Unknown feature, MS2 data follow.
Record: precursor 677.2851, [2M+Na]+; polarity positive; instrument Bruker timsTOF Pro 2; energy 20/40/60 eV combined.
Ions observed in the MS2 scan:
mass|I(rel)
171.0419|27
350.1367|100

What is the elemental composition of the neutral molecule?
C19H21NO4
Q: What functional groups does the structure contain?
amide; phenol; benzene ring
Enter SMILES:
CCc1ccc(C(=O)N(C)CC2COc3ccccc3O2)c(O)c1
